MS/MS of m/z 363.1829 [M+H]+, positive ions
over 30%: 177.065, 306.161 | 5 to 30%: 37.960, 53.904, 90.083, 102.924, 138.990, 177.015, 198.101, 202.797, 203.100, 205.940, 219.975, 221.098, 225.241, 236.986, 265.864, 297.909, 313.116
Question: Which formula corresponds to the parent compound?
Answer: C18H23FN4O3
Question: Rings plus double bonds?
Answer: 9
Question: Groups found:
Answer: amide, lactam, tertiary amine, piperidine
Question: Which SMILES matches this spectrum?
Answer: O=C1NCCC1N1CCC(c2ncc(C(=O)N3CCC=C(F)C3)o2)CC1
Question: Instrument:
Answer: Bruker timsTOF Pro 2
Question: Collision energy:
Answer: 60 eV
Question: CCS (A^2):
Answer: 190.6
